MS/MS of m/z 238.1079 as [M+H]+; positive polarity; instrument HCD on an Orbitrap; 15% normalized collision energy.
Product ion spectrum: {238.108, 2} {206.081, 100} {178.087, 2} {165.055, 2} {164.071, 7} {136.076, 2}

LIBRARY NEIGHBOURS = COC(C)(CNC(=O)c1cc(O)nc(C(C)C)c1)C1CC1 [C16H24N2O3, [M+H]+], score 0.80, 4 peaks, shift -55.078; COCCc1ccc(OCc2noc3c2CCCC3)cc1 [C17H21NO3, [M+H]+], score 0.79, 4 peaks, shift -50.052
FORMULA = C12H15NO4
PRECURSOR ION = C12H16NO4+
FRAGMENTS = 206.081 C11H12NO3+; 164.071 C9H10NO2+
NEUTRAL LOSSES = CH4O (methanol) to 206.081
RDBE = 6
CLASS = Benzenoids > Benzene and substituted derivatives > Benzoic acids and derivatives
SMILES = CCOc1cc(NC(C)=O)ccc1C(=O)OC
NAME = Ethopabate
